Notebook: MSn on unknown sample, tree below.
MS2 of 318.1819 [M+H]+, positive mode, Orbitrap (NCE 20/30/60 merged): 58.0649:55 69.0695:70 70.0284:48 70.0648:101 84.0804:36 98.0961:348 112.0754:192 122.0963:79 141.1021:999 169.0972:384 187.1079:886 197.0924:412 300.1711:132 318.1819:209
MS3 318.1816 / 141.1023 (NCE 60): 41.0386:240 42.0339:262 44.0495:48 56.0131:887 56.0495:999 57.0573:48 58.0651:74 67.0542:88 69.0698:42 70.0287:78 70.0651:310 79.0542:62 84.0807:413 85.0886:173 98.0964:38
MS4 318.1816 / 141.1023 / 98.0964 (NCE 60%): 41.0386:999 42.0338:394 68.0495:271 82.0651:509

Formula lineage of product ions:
C17H24N3O3+, minus C10H11NO2 gives C7H13N2O+, minus CHNO gives C6H12N+
{"formula": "C17H23N3O3", "smiles": "CCC1(CC)NC(=O)N(CC(=O)Nc2cc(C)cc(C)c2)C1=O"}
